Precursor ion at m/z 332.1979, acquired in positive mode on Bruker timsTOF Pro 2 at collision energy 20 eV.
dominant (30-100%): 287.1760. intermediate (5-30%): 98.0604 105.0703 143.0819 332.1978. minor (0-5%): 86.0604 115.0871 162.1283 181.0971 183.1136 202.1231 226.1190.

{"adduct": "[M+H]+", "neutral_mass": "331.1896", "precursor_ion": "C18H26N3O3+", "fragments": "287.1760 C17H23N2O2+, 143.0819 C6H11N2O2+, 105.0703 C8H9+", "neutral_losses": "CH3NO (formamide (or NH3 + CO)) to 287.1760", "formula": "C18H25N3O3", "rdbe": "8", "groups": "amide; tertiary amine; benzene ring; morpholine", "name": "4-({cyclopropyl[(4-methylphenyl)methyl]carbamoyl}methyl)morpholine-3-carboxamide", "smiles": "Cc1ccc(CN(C(=O)CN2CCOCC2C(N)=O)C2CC2)cc1"}
